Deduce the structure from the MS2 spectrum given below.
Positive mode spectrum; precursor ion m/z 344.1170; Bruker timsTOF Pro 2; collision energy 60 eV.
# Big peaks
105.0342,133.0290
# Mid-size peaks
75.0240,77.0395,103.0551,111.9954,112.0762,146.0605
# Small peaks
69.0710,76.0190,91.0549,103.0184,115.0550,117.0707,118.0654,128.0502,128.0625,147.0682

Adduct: [M+H]+
Formula: C18H18ClN3O2
Groups: amide, benzene ring, pyridine, piperidine, aryl chloride
Smiles: c1(NC(=O)c2cccc(C(=O)N3CCCCC3)c2)ncccc1Cl
